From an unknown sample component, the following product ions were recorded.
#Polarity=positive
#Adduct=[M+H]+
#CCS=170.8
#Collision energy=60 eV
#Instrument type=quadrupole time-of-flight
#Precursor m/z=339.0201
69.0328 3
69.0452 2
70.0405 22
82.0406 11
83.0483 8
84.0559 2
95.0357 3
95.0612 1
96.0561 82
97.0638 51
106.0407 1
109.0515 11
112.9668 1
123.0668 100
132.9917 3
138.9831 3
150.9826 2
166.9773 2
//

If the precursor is [M+H]+, then M = 339.0201 - 1.0073 = 338.0128 Da.
Taking C10H9F3N4O2S2 from the 130 candidates at 10 ppm (+2.7 ppm error, RDBE 7).
Fragment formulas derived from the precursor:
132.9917 C5H3F2S+, loss of C5H7FN4O2S
123.0668 C5H7N4+, loss of C5H3F3O2S2
96.0561 C4H6N3+, loss of C6H4F3NO2S2
95.0357 C3H3N4+, loss of C7H7F3O2S2
70.0405 C2H4N3+, loss of C8H6F3NO2S2
Putative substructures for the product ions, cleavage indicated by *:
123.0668 *N1CCn2cnnc2C1
70.0405 *c1nncn1*
The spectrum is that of 7-{[5-(trifluoromethyl)thiophen-2-yl]sulfonyl}-5H,6H,7H,8H-[1,2,4]triazolo[4,3-a]pyrazine, C10H9F3N4O2S2, SMILES O=S(=O)(c1ccc(C(F)(F)F)s1)N1CCn2cnnc2C1.
